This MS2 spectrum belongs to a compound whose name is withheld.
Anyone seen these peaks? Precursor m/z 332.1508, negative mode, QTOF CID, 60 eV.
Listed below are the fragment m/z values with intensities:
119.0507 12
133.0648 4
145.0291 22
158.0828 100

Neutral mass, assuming [M-H]-: 332.1508 + 1.0073 = 333.1581 Da.
37 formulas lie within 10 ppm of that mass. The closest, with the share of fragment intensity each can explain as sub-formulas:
C18H23NO5 +1.4 ppm, 100%
C13H24ClN5O3 +3.9 ppm, 100%
C14H19N7O3 +9.4 ppm, 100%
Equal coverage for C18H23NO5 and C14H19N7O3 in the MS/MS; the formula we report is C18H23NO5 (+1.4 ppm, RDBE 8).
Product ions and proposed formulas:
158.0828 C7H12NO3-, loss of C11H10O2
145.0291 C9H5O2-, loss of C9H17NO3
133.0648 C9H9O-, loss of C9H13NO4
119.0507 C8H7O-, loss of C10H15NO4
Substructures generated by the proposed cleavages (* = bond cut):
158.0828 *N(CC(=O)O)C1CCOCC1
133.0648 *c1ccc2c(c1)CCCO2
The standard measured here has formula C18H23NO5 and structure O=C(O)CN(C(=O)Cc1ccc2c(c1)CCCO2)C1CCOCC1.
